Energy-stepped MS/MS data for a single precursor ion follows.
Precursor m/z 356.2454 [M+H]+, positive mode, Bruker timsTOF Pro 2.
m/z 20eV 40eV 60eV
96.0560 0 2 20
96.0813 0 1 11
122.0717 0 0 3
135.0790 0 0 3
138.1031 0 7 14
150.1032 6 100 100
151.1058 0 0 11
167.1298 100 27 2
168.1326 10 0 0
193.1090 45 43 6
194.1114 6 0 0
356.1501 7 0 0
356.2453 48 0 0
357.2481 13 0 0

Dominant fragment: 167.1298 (C8H15N4+) at low energy, 150.1032 (C8H12N3+) at high energy.
FRAGMENTS: 193.1090 C9H13N4O+; 167.1298 C8H15N4+; 150.1032 C8H12N3+; 138.1031 C7H12N3+; 96.0560 C4H6N3+
FORMULA: C20H29N5O
SMILES: CC(C)c1ccc(CCNC(=O)NCc2nnc3n2CCCCC3)cc1
